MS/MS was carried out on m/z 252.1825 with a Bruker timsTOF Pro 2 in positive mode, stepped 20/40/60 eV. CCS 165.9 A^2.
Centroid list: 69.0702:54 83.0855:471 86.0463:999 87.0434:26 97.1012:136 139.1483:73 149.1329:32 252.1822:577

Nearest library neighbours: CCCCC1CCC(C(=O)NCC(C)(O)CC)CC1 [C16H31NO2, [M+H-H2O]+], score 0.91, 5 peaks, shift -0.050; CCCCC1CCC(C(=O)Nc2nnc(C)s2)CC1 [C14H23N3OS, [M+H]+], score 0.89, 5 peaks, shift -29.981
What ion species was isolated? [M+H]+
State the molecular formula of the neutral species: C12H21N5O
Substructures: amide
Annotated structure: CCC(CC1CCCCC1)C(=O)Nc1nnn[nH]1
